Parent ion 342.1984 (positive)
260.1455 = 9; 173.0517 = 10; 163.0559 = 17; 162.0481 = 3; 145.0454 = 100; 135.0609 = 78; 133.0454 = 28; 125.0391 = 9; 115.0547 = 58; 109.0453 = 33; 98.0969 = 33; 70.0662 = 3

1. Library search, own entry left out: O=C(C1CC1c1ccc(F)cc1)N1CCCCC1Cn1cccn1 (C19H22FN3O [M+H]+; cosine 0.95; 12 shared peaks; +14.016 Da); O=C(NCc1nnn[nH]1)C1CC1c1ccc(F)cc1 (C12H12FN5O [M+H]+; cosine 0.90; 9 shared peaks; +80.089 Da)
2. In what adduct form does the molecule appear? [M+H]+
3. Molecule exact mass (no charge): 341.1903
4. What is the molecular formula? C20H24FN3O
5. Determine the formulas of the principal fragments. 145.0454 C10H6F+; 135.0609 C9H8F+; 115.0547 C9H7+
6. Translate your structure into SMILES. Cc1cnn(CC2CCCCN2C(=O)C2CC2c2ccccc2F)c1
7. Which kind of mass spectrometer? Bruker timsTOF Pro 2
8. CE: 60 eV
9. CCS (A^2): 184.1
